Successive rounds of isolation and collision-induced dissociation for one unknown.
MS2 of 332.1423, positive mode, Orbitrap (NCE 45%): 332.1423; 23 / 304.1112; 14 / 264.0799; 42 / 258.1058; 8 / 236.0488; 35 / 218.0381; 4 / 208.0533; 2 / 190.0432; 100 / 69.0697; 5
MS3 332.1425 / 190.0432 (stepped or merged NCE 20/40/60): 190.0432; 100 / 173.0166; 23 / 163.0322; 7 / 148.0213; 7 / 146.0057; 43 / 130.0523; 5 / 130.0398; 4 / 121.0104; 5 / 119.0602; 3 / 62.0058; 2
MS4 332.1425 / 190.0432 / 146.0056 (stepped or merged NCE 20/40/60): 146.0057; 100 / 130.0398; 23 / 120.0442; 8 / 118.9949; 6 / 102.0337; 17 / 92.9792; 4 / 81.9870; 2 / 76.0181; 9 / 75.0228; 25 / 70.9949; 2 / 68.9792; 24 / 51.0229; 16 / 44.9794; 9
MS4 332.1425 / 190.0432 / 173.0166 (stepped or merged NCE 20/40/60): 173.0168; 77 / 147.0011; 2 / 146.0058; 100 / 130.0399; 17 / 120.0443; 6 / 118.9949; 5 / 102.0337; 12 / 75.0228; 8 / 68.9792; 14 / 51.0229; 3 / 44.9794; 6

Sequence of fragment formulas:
C17H22N3O2S+, minus C8H14O2 gives C9H8N3S+, minus CH4N2 gives C8H4NS+
C17H22N3O2S+, minus C8H14O2 gives C9H8N3S+, minus H3N gives C9H5N2S+
ADDUCT: [M+H]+
FORMULA: C17H21N3O2S
SMILES: CCOC(=O)C1CCc2sc3ncnc(NC4CCCC4)c3c21
